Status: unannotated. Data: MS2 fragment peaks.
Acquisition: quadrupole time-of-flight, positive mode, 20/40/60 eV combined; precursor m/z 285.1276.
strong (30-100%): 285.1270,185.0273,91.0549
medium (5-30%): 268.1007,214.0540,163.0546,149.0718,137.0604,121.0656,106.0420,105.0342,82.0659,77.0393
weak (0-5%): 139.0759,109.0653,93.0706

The [M+H]+ assignment implies a neutral mass of 285.1276 - 1.0073 = 284.1203 Da.
Formula: C13H20N2O3S, +3.0 ppm, RDBE 5 (one of 30 candidates at 10 ppm).
Annotated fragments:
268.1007 C13H18NO3S+, loss of ammonia (H3N)
214.0540 C9H12NO3S+, loss of C4H9N
185.0273 C8H9O3S+, loss of C5H12N2
121.0656 C8H9O+, loss of C5H12N2O2S
106.0420 C7H6O+, loss of C6H15N2O2S
105.0342 C7H5O+, loss of C6H16N2O2S
91.0549 C7H7+, loss of C6H14N2O3S
82.0659 C5H8N+, loss of C8H13NO3S
77.0393 C6H5+, loss of C7H16N2O3S; phenyl
Explained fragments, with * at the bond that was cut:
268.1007 *CC1CCN(S(=O)(=O)c2ccc(OC)c(C)c2)C1
185.0273 *S(=O)(=O)c1ccc(OC)c(C)c1
121.0656 *c1ccc(OC)c(C)c1
91.0549 *c1ccc(*)c(C)c1
Record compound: 1-[1-(4-methoxy-3-methylbenzenesulfonyl)pyrrolidin-3-yl]methanamine [C13H20N2O3S] COc1ccc(S(=O)(=O)N2CCC(CN)C2)cc1C
